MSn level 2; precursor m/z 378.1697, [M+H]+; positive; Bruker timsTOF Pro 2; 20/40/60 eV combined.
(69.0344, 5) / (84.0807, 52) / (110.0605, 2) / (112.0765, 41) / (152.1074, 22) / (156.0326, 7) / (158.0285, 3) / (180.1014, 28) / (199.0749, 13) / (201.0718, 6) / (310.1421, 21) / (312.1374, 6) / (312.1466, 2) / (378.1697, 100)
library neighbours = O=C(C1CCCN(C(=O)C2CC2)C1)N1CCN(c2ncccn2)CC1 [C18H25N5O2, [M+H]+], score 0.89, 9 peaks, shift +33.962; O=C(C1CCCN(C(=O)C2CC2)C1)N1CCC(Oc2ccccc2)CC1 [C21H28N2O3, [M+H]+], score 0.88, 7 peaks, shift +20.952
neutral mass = 377.1619
candidate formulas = C11H23F4N7OS (+0.9 ppm), C18H24ClN5O2 (+1.5 ppm), C16H28FN3O2S2 (+4.6 ppm), C13H21F6N5O (-6.9 ppm), C11H29FN5O4PS (-10.0 ppm); 85 CHNOPSFCl formulas within 10 ppm
formula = C18H24ClN5O2
fragments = 310.1421 C14H21ClN5O+; 199.0749 C8H12ClN4+; 156.0326 C6H7ClN3+; 152.1074 C9H14NO+; 112.0765 C6H10NO+; 84.0807 C5H10N+; 69.0344 C4H5O+
rdbe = 9
groups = amide; piperidine; piperazine; pyrimidine; aryl chloride
smiles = O=C(C1CCCN(C(=O)C2CC2)C1)N1CCN(c2ncncc2Cl)CC1
